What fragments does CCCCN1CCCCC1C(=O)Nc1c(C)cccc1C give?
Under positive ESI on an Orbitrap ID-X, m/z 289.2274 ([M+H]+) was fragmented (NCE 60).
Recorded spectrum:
140.143 (100, C9H18N+), 84.081 (38, C5H10N+), 98.096 (29, C6H12N+), 56.049 (7, C3H6N+), 57.070 (5, C4H9+), 70.065 (3, C4H8N+), 112.112 (2, C7H14N+)
